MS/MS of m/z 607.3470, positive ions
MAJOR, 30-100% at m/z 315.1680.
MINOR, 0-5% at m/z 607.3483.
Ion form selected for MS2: [2M+Na]+. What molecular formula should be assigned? C16H24N2O3. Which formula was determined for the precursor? C32H48N4NaO6+. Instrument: Bruker timsTOF Pro 2. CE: 20 eV. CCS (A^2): 246.9.
